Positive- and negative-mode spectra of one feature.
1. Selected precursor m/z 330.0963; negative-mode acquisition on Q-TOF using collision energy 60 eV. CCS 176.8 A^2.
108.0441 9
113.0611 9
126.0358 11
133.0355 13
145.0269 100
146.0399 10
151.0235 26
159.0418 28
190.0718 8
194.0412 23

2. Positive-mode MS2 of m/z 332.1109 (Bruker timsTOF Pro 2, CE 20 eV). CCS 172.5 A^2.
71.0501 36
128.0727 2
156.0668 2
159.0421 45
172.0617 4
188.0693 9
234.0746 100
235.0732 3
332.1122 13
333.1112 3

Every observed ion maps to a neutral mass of 331.1036 from 330.0963 as [M-H]-, 331.1036 from 332.1109 as [M+H]+.
- Which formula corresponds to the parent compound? C15H16F3NO4
- Can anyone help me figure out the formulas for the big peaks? from the [M+H]+ precursor, 234.0746 C10H11F3NO2+; 188.0693 C9H9F3N+; 172.0617 C7H10NO4+; 159.0421 C8H6F3+; 71.0501 C4H7O+
- Output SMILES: O=C(O)CN(Cc1ccc(C(F)(F)F)cc1)C(=O)C1CCCO1
